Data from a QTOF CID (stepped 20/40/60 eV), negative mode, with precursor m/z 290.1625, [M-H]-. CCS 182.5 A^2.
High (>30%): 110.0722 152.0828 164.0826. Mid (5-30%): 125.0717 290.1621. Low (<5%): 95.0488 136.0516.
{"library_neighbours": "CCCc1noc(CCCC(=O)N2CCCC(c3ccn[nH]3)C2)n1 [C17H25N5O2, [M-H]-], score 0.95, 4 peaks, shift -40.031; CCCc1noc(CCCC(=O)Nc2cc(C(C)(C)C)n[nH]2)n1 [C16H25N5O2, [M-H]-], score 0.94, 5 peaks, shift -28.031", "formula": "C14H21N5O2", "fragments": "164.0826 C8H10N3O-; 152.0828 C7H10N3O-; 110.0722 C5H8N3-", "rdbe": "7", "name": "N-(3-ethyl-1H-pyrazol-5-yl)-4-(3-propyl-1,2,4-oxadiazol-5-yl)butanamide", "smiles": "CCCc1noc(CCCC(=O)Nc2cc(CC)n[nH]2)n1"}
